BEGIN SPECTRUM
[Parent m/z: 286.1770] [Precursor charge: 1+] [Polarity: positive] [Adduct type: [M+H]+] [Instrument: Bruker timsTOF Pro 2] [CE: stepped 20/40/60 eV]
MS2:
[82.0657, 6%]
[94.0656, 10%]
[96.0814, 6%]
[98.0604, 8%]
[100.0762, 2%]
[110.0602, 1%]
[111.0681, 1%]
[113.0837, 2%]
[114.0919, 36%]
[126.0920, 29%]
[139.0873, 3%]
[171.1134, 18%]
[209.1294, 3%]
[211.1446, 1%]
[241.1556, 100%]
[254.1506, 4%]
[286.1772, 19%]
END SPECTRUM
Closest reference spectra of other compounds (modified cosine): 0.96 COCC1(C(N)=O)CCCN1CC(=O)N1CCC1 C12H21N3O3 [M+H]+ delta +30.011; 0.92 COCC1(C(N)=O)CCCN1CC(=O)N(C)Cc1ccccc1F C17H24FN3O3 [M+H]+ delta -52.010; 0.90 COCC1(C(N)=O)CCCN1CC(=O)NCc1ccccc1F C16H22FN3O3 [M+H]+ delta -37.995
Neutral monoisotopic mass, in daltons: 285.1689
What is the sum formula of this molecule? C13H23N3O4
Major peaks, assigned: 241.1556 C12H21N2O3+, 171.1134 C8H15N2O2+, 126.0920 C7H12NO+, 114.0919 C6H12NO+, 94.0656 C6H8N+
rdbe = 4
Substance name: 2-(methoxymethyl)-1-[2-(morpholin-4-yl)-2-oxoethyl]pyrrolidine-2-carboxamide
Output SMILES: COCC1(C(N)=O)CCCN1CC(=O)N1CCOCC1
